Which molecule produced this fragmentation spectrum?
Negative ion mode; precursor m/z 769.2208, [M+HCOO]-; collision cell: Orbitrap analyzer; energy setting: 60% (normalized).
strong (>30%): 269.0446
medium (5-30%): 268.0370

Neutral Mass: 724.2215
Formula: C33H40O18
Class: Flavonoid glycosides
Groups: phenol; alcohol; glycoside; benzene ring
Smiles: CC1OC(OCC2OC(Oc3cc(O)c4c(=O)cc(-c5ccc(O)cc5)oc4c3)C(OC3OC(C)C(O)C(O)C3O)C(O)C2O)C(O)C(O)C1O
Name: Ligustroflavone
